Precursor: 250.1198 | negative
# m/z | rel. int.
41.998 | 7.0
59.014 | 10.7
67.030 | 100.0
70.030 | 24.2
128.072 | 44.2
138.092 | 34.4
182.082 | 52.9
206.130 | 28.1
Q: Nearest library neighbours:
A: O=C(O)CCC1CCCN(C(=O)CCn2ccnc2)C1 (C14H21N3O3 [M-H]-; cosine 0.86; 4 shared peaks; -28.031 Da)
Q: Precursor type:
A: [M-H]-
Q: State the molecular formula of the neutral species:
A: C12H17N3O3
Q: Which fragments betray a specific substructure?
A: 59.014 = acetate or sugar cross-ring ion; 41.998 = cyanate
Q: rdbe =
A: 6
Q: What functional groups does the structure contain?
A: carboxylic acid; amide; pyrrolidine; pyrazole
Q: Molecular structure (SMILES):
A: O=C(O)CC1CCCN1C(=O)CCn1cccn1
Q: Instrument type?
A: Orbitrap ID-X, MSn scans merged into one pseudo-MS2
Q: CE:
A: merged NCE 20/30/40/60
